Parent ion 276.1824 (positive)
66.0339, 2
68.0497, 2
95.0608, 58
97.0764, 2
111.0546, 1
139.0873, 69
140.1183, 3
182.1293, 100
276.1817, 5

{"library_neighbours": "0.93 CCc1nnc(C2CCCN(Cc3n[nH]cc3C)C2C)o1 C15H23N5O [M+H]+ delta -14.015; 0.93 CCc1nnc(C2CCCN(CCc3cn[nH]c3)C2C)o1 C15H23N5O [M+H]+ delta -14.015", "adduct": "[M+H]+", "formula": "C14H21N5O", "fragments": "182.1293 C9H16N3O+; 139.0873 C7H11N2O+; 95.0608 C5H7N2+", "rdbe": "7", "smiles": "Cc1nnc(C2CCCN(Cc3c[nH]nc3C)C2C)o1", "instrument": "Bruker timsTOF Pro 2", "collision_energy": "stepped 20/40/60 eV", "ccs": "164.3"}
